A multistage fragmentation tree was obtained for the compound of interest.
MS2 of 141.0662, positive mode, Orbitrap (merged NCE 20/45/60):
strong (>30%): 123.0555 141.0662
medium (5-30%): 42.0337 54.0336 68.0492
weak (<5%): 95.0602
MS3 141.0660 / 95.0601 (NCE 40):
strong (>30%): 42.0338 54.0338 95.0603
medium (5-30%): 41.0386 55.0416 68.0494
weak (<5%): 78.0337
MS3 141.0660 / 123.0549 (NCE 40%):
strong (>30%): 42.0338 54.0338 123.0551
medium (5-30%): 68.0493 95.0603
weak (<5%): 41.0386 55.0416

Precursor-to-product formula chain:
C6H9N2O2+, minus CH2O2 gives C5H7N2+
C6H9N2O2+, minus H2O gives C6H7N2O+
- In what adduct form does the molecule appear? [M+H]+
- Molecular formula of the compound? C6H8N2O2
- What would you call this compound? 1,4-Dimethyl-1H-pyrazole-3-carboxylic acid
- SMILES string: n1c(C(=O)O)c(C)cn1C
